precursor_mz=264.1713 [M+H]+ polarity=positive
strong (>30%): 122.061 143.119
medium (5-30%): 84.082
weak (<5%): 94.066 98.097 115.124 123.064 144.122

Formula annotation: C14H21N3O2
Fragment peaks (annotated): 143.119 C7H15N2O+; 122.061 C7H8NO+; 98.097 C6H12N+; 84.082 C5H10N+
SMILES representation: CCc1[nH]ccc1C(=O)N(C)C1CCCCNC1=O
Instrument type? Bruker timsTOF Pro 2
Which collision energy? 20 eV
